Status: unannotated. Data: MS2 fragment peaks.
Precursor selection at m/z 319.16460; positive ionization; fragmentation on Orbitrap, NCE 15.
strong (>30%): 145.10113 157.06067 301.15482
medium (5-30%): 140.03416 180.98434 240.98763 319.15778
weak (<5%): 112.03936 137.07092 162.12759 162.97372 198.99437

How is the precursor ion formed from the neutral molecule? [M+H]+
Chemical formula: C17H22N2O4
Functional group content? amide, imide, alcohol, benzene ring
What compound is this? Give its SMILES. CC(O)(CCc1ccccc1)CNC(=O)CN1C(=O)CCC1=O
